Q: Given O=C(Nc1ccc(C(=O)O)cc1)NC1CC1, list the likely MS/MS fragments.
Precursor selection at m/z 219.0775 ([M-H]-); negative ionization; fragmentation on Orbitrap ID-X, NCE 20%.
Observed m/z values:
92.050 81 C6H6N-
136.040 31 C7H6NO2-
175.087 100 C10H11N2O-
219.077 33 C11H11N2O3-
